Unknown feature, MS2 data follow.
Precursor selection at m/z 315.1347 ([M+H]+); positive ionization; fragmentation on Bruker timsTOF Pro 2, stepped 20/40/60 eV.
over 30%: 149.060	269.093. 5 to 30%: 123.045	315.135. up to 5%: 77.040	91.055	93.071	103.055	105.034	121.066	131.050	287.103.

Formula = C17H18N2O4
Smiles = CCOC(=O)c1ccc(NCc2ccc3c(c2)OCCO3)cn1
Name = ethyl 5-{[(2,3-dihydro-1,4-benzodioxin-6-yl)methyl]amino}pyridine-2-carboxylate
